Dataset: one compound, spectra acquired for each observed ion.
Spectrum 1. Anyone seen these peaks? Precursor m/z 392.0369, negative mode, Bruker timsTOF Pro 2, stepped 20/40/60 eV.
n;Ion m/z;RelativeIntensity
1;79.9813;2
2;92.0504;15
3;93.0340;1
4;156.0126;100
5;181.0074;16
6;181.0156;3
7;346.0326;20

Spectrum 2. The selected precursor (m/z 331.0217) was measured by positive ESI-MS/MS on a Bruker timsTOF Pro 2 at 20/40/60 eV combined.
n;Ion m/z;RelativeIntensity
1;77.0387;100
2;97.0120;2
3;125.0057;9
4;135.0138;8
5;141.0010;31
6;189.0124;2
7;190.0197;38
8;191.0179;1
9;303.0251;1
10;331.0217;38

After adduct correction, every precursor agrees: 347.0387 from 392.0369 as [M+HCOO]-; 347.0410 from 331.0217 as [M+H-NH3]+.
Neutral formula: C15H13N3O3S2. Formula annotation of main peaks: from the [M+HCOO]- precursor, 346.0326 C15H12N3O3S2-, 156.0126 C6H6NO2S-. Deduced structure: NC(=O)CN(c1nc2ccccc2s1)S(=O)(=O)c1ccccc1.
